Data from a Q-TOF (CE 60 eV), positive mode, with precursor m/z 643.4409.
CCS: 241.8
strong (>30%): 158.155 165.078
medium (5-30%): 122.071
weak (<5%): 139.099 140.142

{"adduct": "[2M+H]+", "formula": "C16H27N5O2", "smiles": "CC(O)CN(C(=O)NCc1nnc2n1CCC2)C1CCCCC1"}
